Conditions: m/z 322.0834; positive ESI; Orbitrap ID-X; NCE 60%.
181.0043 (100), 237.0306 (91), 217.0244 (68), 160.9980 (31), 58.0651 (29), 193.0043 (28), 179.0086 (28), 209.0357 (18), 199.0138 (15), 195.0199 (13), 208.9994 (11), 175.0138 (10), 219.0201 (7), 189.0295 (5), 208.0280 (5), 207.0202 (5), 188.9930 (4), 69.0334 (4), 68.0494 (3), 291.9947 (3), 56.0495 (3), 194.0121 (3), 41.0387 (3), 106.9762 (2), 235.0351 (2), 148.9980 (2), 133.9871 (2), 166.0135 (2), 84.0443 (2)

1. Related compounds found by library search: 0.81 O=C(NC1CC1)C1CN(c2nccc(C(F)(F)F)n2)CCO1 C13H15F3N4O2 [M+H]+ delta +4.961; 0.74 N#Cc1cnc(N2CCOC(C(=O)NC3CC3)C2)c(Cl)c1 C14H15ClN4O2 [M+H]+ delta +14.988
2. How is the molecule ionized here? [M+H]+
3. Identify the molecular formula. C12H14F3N3O2S
4. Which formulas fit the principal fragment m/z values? 237.0306 C8H8F3N2OS+, 217.0244 C8H7F2N2OS+, 209.0357 C7H8F3N2S+, 199.0138 C8H5F2N2S+, 193.0043 C6H4F3N2S+, 181.0043 C5H4F3N2S+, 160.9980 C5H3F2N2S+, 58.0651 C3H8N+
5. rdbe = 6
6. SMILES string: c1(C(F)(F)F)csc(N2CCOC(C(=O)NC3CC3)C2)n1
